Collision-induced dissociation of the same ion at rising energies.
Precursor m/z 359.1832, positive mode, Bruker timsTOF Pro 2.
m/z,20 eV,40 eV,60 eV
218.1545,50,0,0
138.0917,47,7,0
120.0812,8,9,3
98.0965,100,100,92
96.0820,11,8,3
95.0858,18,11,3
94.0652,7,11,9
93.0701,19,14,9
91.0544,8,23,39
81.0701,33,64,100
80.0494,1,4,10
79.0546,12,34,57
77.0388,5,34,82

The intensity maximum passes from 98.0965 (C6H12N+) at low energy to 81.0701 (C6H9+) at high energy.
ADDUCT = [M+H]+
FRAGMENTS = 218.1545 C14H20NO+; 138.0917 C8H12NO+; 98.0965 C6H12N+; 96.0820 C6H10N+; 95.0858 C7H11+; 94.0652 C6H8N+; 93.0701 C7H9+; 91.0544 C7H7+
FORMULA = C17H22N6O3
SMILES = C#CCCC1(CCC(=O)NC2CCCCC2n2cc(C(=O)O)nn2)N=N1
